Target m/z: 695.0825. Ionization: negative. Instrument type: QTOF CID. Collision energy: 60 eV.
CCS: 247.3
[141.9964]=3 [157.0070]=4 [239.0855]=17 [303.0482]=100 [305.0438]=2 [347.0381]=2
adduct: [2M-H]-
formula: C12H16N2O6S2
smiles: O=C(O)c1ccc(S(=O)(=O)NCC2CCS(=O)(=O)CC2)cn1
name: 5-{[(1,1-dioxo-1lambda6-thian-4-yl)methyl]sulfamoyl}pyridine-2-carboxylic acid
